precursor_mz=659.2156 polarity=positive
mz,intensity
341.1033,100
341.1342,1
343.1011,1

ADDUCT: [2M+Na]+
FORMULA: C17H19ClN2O2
INSTRUMENT: Bruker timsTOF Pro 2
COLLISION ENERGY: 20/40/60 eV combined
CCS: 261.4
